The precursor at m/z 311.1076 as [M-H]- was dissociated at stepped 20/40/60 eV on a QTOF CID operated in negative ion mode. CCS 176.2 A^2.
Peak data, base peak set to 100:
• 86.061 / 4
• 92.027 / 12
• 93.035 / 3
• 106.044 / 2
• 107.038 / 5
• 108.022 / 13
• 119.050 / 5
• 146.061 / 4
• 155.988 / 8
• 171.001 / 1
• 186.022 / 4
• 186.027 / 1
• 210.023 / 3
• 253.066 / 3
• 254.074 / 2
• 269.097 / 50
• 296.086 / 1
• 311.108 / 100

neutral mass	312.1144
fragments	269.097 C12H17N2O3S-; 186.022 C7H8NO3S-; 155.988 C6H4O3S-; 107.038 C6H5NO-; 92.027 C6H4O-
neutral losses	C2H2O (ketene) to 269.097
formula	C14H20N2O4S
smiles	COc1ccc(S(=O)(=O)NC2CCN(C(C)=O)CC2)cc1
